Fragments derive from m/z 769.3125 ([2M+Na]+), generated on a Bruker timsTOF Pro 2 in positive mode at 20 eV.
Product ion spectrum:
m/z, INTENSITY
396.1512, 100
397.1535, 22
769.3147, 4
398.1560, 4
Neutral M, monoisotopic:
373.1613
What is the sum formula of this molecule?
C17H22F3N3O3
